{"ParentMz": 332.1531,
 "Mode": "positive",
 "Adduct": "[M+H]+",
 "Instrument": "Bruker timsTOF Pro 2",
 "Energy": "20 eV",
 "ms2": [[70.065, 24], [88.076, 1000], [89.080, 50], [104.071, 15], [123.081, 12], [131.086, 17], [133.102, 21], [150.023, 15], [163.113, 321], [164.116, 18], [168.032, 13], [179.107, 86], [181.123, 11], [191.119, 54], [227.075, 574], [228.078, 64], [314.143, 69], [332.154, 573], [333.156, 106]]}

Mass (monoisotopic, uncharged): 331.1453
Which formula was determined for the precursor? C15H26NO5S+
Which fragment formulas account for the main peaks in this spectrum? 314.143 C15H24NO4S+; 227.075 C11H15O3S+; 163.113 C11H15O+; 88.076 C4H10NO+
Write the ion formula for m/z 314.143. C15H24NO4S+
Neutral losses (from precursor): H2O (water) to 314.143
Deduce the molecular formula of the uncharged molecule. C15H25NO5S
How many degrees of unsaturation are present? 4
Detected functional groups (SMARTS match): alcohol; methoxy; sulfonamide; benzene ring
Enter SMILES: COc1cc(C)c(S(=O)(=O)N(CCO)CCO)cc1C(C)C
Identified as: N,N-bis(2-hydroxyethyl)-4-methoxy-2-methyl-5-(propan-2-yl)benzene-1-sulfonamide
